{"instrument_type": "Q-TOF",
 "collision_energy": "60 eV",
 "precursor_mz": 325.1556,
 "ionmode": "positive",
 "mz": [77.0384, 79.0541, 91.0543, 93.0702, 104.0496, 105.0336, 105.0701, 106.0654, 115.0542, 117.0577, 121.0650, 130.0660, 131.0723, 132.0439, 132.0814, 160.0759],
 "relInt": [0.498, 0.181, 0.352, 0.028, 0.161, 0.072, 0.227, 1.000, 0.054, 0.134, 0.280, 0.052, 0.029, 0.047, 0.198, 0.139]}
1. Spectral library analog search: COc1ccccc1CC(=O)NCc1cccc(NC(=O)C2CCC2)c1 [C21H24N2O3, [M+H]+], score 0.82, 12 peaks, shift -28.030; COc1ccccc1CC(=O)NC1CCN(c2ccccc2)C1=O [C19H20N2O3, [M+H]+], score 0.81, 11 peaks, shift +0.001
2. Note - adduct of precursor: [M+H]+
3. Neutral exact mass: 324.1474
4. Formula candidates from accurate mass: C19H20N2O3 (+2.9 ppm), C11H24N4O5S (+4.9 ppm), C14H26FO5P (-5.8 ppm), C15H26ClFO4 (-6.3 ppm), C12H17FN8O2 (+7.6 ppm); 42 CHNOPSFCl formulas within 10 ppm
5. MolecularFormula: C19H20N2O3
6. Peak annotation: 132.0814 C9H10N+; 121.0650 C8H9O+; 106.0654 C7H8N+; 105.0701 C8H9+; 104.0496 C7H6N+; 91.0543 C7H7+; 79.0541 C6H7+; 77.0384 C6H5+
7. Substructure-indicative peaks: 91.0543 = benzyl/tropylium, 77.0384 = phenyl
8. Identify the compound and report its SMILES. COC(C(=O)NC1CCN(c2ccccc2)C1=O)c1ccccc1
